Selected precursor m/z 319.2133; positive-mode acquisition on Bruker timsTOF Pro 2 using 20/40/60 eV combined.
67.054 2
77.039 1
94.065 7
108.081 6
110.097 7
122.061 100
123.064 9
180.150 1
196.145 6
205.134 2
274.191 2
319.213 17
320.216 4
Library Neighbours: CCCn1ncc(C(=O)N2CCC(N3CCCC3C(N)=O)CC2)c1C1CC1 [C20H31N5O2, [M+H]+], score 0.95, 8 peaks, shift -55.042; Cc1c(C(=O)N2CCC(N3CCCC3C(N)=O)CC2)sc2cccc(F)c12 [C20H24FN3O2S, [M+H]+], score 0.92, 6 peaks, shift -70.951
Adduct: [M+H]+
Formula: C17H26N4O2
Smiles: Cc1ccc(C(=O)N2CCC(N3CCCC3C(N)=O)CC2)n1C
